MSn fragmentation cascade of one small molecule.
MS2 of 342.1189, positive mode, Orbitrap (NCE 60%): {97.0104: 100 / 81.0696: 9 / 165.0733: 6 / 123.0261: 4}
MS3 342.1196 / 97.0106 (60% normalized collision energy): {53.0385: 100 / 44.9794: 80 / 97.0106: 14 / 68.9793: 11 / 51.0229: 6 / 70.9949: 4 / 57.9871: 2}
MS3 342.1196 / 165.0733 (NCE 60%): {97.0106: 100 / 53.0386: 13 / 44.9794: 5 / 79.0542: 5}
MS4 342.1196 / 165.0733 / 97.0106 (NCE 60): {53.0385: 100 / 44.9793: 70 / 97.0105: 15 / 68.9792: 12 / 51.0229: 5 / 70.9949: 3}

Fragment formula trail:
C16H24NO3S2+, minus C11H19NO3S gives C5H5S+
C16H24NO3S2+, minus C6H11NO3S gives C10H13S+, minus C5H8 gives C5H5S+
Question: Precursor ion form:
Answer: [M+H]+
Question: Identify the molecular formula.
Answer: C16H23NO3S2
Question: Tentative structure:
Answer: c1ccsc1C1(C(=O)N2CCC(S(C)(=O)=O)C2)CCCCC1
